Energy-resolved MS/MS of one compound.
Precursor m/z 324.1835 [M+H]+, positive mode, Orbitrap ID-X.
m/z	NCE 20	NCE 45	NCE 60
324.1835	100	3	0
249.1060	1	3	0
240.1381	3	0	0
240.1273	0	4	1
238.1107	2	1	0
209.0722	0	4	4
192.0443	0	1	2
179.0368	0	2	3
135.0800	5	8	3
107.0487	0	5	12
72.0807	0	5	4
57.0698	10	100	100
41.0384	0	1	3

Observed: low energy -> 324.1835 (C17H27ClN3O+) base peak; high energy -> 57.0698 (C4H9+) base peak.
1. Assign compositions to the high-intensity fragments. 57.0698 C4H9+
2. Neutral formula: C17H26ClN3O
3. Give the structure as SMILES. c1(N2CCN(CC)CC2)c(Cl)cccc1NC(=O)C(C)(C)C
